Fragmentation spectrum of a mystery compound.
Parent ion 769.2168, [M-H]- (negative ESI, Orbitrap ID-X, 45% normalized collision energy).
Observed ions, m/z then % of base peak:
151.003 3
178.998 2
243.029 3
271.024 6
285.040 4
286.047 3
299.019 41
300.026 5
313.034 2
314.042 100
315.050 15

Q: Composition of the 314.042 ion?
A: C16H10O7-
Q: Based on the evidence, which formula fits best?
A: C34H42O20
Q: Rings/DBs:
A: 14
Q: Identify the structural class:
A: Flavonoid glycosides
Q: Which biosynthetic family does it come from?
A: Shikimates and Phenylpropanoids > Flavonoids > Flavonols
Q: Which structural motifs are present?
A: phenol, alcohol, methoxy, glycoside, benzene ring
Q: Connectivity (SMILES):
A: COc1cc(-c2oc3cc(O)cc(O)c3c(=O)c2OC2OC(COC3OC(C)C(O)C(O)C3O)C(O)C(O)C2OC2OC(C)C(O)C(O)C2O)ccc1O
Q: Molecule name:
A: Typhaneoside
Q: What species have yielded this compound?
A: Calendula officinalis
